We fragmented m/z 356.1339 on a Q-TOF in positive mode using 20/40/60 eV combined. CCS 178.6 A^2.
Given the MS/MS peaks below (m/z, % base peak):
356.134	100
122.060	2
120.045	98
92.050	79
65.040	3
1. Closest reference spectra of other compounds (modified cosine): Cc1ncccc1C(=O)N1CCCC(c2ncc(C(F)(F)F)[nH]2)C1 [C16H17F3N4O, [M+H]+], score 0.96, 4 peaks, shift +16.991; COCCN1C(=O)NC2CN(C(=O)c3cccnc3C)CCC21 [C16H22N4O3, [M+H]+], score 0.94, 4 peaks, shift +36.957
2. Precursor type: [M+H]+
3. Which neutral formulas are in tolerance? C19H24Cl2FN (-1.0 ppm), C12H18ClN9O2 (-1.6 ppm), C15H16F3N5O2 (+2.9 ppm), C11H23FN5O3PS (+6.5 ppm); 75 CHNOPSFCl formulas within 10 ppm
4. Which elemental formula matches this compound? C15H16F3N5O2
5. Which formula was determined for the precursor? C15H17F3N5O2+
6. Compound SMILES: Cc1ncccc1C(=O)N1CCOCC1c1ncn(CC(F)(F)F)n1
